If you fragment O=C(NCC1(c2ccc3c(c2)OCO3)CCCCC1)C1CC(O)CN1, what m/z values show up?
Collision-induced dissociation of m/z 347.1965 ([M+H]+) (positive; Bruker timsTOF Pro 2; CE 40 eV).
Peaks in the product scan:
68.0501:9[C4H6N+] 86.0606:51[C4H8NO+] 95.0857:4[C7H11+] 131.0820:2[C5H11N2O2+] 135.0444:100[C8H7O2+] 187.1117:2[C13H15O+] 217.1223:3[C14H17O2+]
CCS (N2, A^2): 186.1
